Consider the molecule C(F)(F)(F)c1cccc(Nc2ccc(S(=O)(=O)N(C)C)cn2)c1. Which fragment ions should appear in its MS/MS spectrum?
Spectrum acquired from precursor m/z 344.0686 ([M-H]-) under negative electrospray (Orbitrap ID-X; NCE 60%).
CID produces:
strong (>30%): 236.0555 235.0477
medium (5-30%): 252.0505 91.0295 [C5H3N2-] 185.0322
weak (<5%): 239.0426 251.0427
